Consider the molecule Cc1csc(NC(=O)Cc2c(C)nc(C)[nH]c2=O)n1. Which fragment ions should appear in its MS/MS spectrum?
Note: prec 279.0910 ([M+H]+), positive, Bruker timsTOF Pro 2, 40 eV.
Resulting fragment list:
m/z:73.0109; rel:0.03 / m/z:88.0221; rel:0.02 / m/z:96.0451; rel:0.09 / m/z:115.0334; rel:0.44; label:C4H7N2S+ / m/z:117.0295; rel:0.03 / m/z:137.0718; rel:1.00; label:C7H9N2O+ /
m/z:165.0669; rel:0.02; label:C8H9N2O2+
CCS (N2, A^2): 161.4
